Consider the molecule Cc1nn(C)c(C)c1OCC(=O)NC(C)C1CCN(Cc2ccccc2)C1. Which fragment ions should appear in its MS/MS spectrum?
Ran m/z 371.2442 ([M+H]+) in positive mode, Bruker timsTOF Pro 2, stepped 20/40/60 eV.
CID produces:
intense (over 30%) | 371.2451 [C21H31N4O2+] 91.0549 [C7H7+] 96.0816 [C6H10N+]
moderate (5 to 30%) | 160.1129 [C11H14N+] 155.1188 [C8H15N2O+] 246.1730 [C15H22N2O+] 120.0815 [C8H10N+] 172.1125 [C12H14N+] 187.1353 [C13H17N+]
faint (up to 5%) | 203.1549 [C13H19N2+] 110.0972 [C7H12N+] 186.1284 [C13H16N+]
